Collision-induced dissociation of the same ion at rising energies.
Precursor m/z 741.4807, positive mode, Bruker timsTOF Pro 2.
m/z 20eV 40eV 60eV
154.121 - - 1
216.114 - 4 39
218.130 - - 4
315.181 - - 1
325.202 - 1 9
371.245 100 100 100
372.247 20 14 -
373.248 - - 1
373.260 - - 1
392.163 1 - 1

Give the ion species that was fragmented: [2M+H]+
Write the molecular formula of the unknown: C21H30N4O2
Inferred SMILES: CCOC1CC2(CCN(C(=O)c3cnc4c(c3)c(C(C)(C)C)nn4C)C2)C1
